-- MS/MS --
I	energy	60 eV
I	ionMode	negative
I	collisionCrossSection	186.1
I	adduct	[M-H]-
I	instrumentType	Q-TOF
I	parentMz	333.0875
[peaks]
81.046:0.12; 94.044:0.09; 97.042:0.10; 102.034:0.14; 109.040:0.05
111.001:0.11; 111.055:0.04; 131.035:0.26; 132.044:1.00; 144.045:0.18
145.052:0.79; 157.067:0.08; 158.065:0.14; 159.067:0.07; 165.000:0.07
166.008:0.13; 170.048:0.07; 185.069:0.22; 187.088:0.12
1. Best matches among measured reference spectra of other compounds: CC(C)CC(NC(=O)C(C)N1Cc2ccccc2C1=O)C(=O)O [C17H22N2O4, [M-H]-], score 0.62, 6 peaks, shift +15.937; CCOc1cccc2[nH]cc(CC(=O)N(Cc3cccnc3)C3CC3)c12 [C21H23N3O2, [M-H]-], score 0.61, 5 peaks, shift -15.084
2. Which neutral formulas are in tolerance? C14H15ClN6O2 (+0.8 ppm), C13H19ClF4O3 (-3.3 ppm), C9H16Cl2N10 (+3.4 ppm), C22H13F3 (-6.5 ppm), C7H17F3N8S2 (-6.6 ppm); 91 CHNOPSFCl formulas within 10 ppm
3. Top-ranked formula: C14H15ClN6O2
4. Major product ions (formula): 166.008 C8H5ClNO-, 144.045 C9H6NO-, 132.044 C8H6NO-, 102.034 C7H4N-, 81.046 C4H5N2-
5. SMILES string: C(=O)(Cn1cnnn1)N1CCN(C(=O)c2cccc(Cl)c2)CC1
